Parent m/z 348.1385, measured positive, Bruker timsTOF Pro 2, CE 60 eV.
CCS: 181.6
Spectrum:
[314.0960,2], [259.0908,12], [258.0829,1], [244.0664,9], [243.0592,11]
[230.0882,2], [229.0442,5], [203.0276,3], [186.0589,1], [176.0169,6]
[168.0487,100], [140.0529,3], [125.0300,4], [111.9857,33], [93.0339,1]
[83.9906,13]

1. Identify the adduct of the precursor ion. [M+H]+
2. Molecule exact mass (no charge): 347.1304
3. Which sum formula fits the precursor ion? C17H22N3O3S+
4. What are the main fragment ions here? 259.0908 C14H15N2OS+; 244.0664 C13H12N2OS+; 243.0592 C13H11N2OS+; 229.0442 C12H9N2OS+; 168.0487 C8H10NOS+; 125.0300 C6H7NS+; 111.9857 C4H2NOS+; 83.9906 C3H2NS+
5. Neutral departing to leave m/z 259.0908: C3H7NO2
6. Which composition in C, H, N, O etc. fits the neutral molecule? C17H21N3O3S
7. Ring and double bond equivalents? 9
8. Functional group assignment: amide, benzene ring, thiazole
9. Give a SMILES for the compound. CC(C)(C)c1nc(C(=O)Nc2ccc(OCCC(N)=O)cc2)cs1
